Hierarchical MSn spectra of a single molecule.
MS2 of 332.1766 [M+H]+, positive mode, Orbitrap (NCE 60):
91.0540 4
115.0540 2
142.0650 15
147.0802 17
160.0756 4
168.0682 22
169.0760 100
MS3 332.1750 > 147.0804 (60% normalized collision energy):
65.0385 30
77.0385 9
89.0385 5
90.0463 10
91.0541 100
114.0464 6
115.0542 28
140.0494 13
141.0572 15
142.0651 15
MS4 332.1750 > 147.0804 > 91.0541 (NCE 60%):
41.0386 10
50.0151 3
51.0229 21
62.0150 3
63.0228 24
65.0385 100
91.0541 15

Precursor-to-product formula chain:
C21H22N3O+ -(C11H11N3)-> C10H11O+ -(C3H4O)-> C7H7+
Formula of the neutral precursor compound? C21H21N3O. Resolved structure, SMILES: O=C(NCc1cccnc1-c1ccncc1)c1ccc(CCC)cc1.
